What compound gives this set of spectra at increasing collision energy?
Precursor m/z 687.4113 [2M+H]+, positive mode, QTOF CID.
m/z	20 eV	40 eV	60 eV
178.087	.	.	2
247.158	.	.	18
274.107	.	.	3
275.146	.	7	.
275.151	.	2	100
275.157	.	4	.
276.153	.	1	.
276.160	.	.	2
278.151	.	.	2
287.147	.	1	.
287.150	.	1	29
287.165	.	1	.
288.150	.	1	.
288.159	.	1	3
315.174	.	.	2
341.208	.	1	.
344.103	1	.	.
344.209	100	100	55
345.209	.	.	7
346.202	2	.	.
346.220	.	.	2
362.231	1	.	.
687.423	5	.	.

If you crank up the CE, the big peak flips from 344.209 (C18H26N5O2+) to 275.151 (C14H19N4O2+).
Formula	C18H25N5O2
Smiles	O=C(C1CC(=O)N(C2CC2)C1)N1CCC(c2nnc3n2CCC3)CC1
